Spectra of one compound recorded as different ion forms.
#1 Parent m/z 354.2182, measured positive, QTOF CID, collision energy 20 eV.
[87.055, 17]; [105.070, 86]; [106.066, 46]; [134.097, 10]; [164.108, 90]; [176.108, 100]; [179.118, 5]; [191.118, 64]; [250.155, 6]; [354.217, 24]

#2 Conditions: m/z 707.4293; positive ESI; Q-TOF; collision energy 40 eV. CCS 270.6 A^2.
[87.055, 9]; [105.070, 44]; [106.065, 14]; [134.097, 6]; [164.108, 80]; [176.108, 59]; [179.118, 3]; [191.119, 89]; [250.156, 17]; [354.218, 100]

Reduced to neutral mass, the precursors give 353.2109 from 354.2182 as [M+H]+; 353.2110 from 707.4293 as [2M+H]+.
FORMULA: C21H27N3O2
FRAGMENTS: from the [2M+H]+ precursor, 354.218 C21H28N3O2+; 191.119 C11H15N2O+; 176.108 C11H14NO+; 164.108 C10H14NO+; 105.070 C8H9+
SMILES: CC(C)C(=O)Nc1ccc(CNC(=O)N(C)C(C)c2ccccc2)cc1
